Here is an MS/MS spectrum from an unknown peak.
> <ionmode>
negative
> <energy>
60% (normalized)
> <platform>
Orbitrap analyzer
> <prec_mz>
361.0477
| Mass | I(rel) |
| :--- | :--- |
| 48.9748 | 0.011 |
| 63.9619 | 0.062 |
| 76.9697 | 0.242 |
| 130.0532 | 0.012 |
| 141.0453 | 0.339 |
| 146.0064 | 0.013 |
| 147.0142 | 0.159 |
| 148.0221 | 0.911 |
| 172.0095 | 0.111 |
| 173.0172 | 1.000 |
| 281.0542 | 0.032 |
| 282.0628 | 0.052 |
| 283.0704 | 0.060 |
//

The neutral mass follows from [M-H]- as 361.0477 + 1.0073 = 362.0550 Da.
82 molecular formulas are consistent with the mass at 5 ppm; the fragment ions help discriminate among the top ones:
C14H13F3N2O4S +0.5 ppm, 97%
C12H10N8O4S +1.1 ppm, 95%
C17H15FN2O2S2 -2.5 ppm, 100%
Fragment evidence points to C17H15FN2O2S2; deviation -2.5 ppm, 11 rings plus double bonds.
The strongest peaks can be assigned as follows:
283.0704 C16H12FN2S-, loss of CH2O2S
282.0628 C16H11FN2S-, loss of CH3O2S
281.0542 C16H10FN2S-, loss of CH4O2S
173.0172 C9H5N2S-, loss of C8H9FO2S
172.0095 C9H4N2S-, loss of C8H10FO2S
76.9697 CHO2S-, loss of C16H13FN2S
63.9619 O2S-, loss of C17H14FN2S
Our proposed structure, CS(=O)(=O)Nc1ccc(-c2csc(Cc3ccc(F)cc3)n2)cc1, matches the formula C17H15FN2O2S2.
